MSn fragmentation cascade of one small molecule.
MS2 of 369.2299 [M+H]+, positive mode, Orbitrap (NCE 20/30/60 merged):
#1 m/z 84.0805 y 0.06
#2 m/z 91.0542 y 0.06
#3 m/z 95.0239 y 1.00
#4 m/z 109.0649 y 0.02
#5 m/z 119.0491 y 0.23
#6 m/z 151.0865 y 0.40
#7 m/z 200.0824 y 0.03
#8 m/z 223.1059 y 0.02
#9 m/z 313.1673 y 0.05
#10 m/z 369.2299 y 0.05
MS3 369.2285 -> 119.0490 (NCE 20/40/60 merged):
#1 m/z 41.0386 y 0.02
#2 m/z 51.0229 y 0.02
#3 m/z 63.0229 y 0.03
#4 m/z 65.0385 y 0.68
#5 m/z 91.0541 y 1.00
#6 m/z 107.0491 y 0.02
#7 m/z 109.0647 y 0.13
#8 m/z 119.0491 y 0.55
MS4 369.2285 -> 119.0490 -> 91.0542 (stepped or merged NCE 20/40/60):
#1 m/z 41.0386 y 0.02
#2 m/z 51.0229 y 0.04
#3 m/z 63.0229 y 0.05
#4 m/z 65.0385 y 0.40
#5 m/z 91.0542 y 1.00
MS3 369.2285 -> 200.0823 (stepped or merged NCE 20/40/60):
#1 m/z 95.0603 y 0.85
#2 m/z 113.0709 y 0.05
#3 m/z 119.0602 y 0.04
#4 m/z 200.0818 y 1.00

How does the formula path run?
C21H29N4O2+ -(C13H22N4O)-> C8H7O+ -(CO)-> C7H7+
{"formula": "C21H28N4O2", "smiles": "Cc1ccccc1C(=O)NC1CCN(C(=O)c2cnn(C(C)(C)C)c2)CC1"}
